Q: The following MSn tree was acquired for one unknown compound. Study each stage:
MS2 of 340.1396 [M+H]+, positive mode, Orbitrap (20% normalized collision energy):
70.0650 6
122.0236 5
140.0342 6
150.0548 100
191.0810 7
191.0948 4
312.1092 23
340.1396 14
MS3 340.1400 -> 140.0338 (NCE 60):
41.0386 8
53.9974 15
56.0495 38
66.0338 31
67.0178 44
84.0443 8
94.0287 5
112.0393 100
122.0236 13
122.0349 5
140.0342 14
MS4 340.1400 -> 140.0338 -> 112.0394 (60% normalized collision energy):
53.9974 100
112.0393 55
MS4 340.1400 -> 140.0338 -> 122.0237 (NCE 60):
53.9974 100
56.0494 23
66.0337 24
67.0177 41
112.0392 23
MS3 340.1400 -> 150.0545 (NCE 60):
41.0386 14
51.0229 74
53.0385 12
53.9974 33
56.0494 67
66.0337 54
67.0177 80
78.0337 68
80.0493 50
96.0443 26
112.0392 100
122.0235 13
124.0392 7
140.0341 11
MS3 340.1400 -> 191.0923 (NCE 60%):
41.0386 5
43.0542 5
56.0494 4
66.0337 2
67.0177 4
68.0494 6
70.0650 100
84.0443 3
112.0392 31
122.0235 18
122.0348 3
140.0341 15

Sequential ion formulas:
C17H18N5O3+ -(C9H10N4O)-> C8H8NO2+
C17H18N5O3+ -(C8H7NO2)-> C9H11N4O+
{"formula": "C17H17N5O3", "smiles": "CCOc1ncccc1C(=O)N1CCC(Oc2nccnc2C#N)C1"}
